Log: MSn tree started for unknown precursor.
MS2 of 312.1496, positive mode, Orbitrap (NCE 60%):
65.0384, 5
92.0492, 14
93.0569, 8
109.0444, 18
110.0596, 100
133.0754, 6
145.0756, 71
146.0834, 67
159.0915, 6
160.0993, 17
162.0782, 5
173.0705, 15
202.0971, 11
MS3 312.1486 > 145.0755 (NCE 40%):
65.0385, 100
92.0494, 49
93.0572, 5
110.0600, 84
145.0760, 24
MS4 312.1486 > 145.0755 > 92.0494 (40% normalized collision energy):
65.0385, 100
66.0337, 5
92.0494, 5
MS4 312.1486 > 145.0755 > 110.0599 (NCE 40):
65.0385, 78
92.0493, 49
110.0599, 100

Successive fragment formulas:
C18H19FN3O+ -(C9H10FNO)-> C9H9N2+ -(C3H3N)-> C6H6N+
- which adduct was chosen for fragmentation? [M+H]+
- What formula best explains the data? C18H18FN3O
- Suggested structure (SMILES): Cc1ccc2nc(C)c(C(=O)N(C)Cc3ccc(F)cc3)n2c1
